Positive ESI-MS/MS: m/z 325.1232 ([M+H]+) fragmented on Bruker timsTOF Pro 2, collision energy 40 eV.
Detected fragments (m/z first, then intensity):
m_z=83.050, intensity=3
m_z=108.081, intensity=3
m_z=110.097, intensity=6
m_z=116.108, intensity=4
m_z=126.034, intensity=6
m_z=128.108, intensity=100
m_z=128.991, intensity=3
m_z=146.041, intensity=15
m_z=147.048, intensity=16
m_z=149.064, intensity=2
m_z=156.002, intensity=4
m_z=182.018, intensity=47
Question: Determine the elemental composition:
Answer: C15H18ClFN4O
Question: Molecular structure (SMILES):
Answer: OCC1CCN(Cc2cn(-c3ccc(F)c(Cl)c3)nn2)CC1
